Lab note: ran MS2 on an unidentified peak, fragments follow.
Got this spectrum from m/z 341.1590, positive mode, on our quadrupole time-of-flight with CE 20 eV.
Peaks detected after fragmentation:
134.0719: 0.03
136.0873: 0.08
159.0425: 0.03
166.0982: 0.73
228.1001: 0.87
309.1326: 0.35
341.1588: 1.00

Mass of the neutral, [M+H]+ basis: 341.1590 - 1.0073 = 340.1517 Da
Of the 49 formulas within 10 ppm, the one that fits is C16H19F3N4O (+1.8 ppm, RDBE 8).
Explained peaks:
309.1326 C15H16F3N4+, loss of methanol (CH4O)
228.1001 C12H13F3N+, loss of C4H7N3O
166.0982 C8H12N3O+, loss of C8H8F3N
136.0873 C7H10N3+, loss of C9H10F3NO
It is 2-(methoxymethyl)-N-{[2-(trifluoromethyl)phenyl]methyl}-5H,6H,7H,8H-[1,2,4]triazolo[1,5-a]pyridin-8-amine, C16H19F3N4O; SMILES string COCc1nc2n(n1)CCCC2NCc1ccccc1C(F)(F)F.
